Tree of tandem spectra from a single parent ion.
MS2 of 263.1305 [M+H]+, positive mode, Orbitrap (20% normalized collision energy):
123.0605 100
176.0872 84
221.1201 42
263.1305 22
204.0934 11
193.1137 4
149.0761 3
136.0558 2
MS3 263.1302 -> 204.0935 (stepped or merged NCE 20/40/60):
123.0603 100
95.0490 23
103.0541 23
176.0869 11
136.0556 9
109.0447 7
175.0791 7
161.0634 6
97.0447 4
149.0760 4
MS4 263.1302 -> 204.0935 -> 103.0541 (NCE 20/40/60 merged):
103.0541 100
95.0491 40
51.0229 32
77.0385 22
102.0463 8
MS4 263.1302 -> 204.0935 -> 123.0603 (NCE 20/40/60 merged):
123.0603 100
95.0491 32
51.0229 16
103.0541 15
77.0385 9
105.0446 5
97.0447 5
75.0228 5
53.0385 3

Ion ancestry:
C13H16FN4O+ -(C2H5NO)-> C11H11FN3+ -(C3H4FN3)-> C8H7+
C13H16FN4O+ -(C2H5NO)-> C11H11FN3+ -(C3H3N3)-> C8H8F+
FORMULA	C13H15FN4O
SMILES	CC(=O)NCc1cn(Cc2cc(C)ccc2F)nn1
NAME	N-({1-[(2-fluoro-5-methylphenyl)methyl]-1H-1,2,3-triazol-4-yl}methyl)acetamide
